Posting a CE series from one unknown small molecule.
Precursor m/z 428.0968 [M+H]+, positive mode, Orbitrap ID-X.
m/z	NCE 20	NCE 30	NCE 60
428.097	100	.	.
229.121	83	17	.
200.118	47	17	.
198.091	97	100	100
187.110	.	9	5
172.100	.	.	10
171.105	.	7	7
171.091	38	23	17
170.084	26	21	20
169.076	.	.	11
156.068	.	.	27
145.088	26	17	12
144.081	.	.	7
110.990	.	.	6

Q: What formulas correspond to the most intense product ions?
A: 200.118 C12H14N3+; 171.091 C11H11N2+; 170.084 C11H10N2+; 169.076 C11H9N2+; 156.068 C10H8N2+; 145.088 C10H11N+
Q: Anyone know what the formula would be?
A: C21H22BrN3O2
Q: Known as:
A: 2-(4-bromo-2,6-dimethylphenoxy)-N'-[(E)-(1,2-dimethyl-1H-indol-3-yl)methylidene]acetohydrazide
Q: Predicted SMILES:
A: Cc1cc(Br)cc(C)c1OCC(=O)NN=Cc1c(C)n(C)c2ccccc12
